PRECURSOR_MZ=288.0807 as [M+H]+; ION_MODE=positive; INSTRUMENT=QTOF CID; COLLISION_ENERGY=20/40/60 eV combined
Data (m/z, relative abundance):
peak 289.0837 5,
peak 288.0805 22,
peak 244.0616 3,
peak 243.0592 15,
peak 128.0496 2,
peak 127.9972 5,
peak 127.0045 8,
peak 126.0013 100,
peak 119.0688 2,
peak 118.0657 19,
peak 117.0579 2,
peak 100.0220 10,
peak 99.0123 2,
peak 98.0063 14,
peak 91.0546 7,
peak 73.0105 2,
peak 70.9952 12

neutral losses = CH3NO (formamide (or NH3 + CO)) to 243.0592
formula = C14H13N3O2S
groups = amide, benzene ring, thiazole
smiles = Cc1ncsc1C(=O)N1c2ccccc2CC1C(N)=O
